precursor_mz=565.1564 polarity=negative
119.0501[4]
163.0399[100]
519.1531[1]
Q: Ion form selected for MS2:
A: [M+HCOO]-
Q: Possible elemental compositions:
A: C25H28O12 (+0.2 ppm), C15H31ClF5N6O2PS (+1.2 ppm), C23H34Cl2F4O2S (-2.1 ppm), C18H31ClF6N2O4S (-2.9 ppm); 262 CHNOPSFCl formulas within 5 ppm
Q: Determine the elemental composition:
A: C25H28O12
Q: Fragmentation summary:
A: 163.0399 C9H7O3-, 119.0501 C8H7O-
Q: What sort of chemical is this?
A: Tannins / Hydrolyzable tannins
Q: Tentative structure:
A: O(C)c1cc(C(=O)OCC2OC(Oc3ccccc3C=CC(=O)O)C(O)C(O)C2O)cc(OC)c1OC
Q: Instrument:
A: Orbitrap ID-X
Q: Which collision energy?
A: NCE 20
